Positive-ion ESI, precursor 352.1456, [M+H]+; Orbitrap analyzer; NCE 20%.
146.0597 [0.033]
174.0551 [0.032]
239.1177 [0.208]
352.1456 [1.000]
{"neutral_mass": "351.1383", "formula": "C20H18FN3O2", "fragments": "239.1177 C15H15N2O+, 146.0597 C9H8NO+", "smiles": "c1ccc2ccc(C(=O)N3CCC(COc4ccc(F)cn4)C3)nc2c1"}
